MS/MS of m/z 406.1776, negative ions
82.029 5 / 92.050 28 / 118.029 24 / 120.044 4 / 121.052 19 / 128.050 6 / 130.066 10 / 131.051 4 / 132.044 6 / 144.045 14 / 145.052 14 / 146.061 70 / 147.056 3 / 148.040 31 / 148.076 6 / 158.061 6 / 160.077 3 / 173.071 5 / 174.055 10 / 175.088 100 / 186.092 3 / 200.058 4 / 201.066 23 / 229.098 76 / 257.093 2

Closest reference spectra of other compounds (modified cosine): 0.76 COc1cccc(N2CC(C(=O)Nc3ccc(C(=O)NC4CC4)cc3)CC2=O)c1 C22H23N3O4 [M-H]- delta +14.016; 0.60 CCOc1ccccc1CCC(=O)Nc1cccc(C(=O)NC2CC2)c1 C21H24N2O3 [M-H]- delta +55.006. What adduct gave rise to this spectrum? [M-H]-. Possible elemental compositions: C23H25N3O4 (+0.9 ppm), C18H34ClN3OS2 (+4.2 ppm), C16H25ClF3N7 (+9.0 ppm), C20H27ClFN5O (-9.7 ppm); 105 CHNOPSFCl formulas within 10 ppm. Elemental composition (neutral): C23H25N3O4. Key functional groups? amide; lactam; methoxy; benzene ring. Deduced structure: COc1ccc(C)cc1N1CC(C(=O)Nc2cccc(C(=O)NC3CC3)c2)CC1=O. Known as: N-[3-(cyclopropylcarbamoyl)phenyl]-1-(2-methoxy-5-methylphenyl)-5-oxopyrrolidine-3-carboxamide. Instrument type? Bruker timsTOF Pro 2. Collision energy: 60 eV. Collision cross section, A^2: 212.1.
